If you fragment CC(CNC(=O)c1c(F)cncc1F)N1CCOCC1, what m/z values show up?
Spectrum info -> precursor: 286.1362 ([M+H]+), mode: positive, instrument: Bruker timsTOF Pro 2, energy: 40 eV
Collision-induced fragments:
MEDIUM: [114.015 [C5H2F2N+], 199.068 [C9H9F2N2O+]]
STRONG: [142.010 [C6H2F2NO+]]
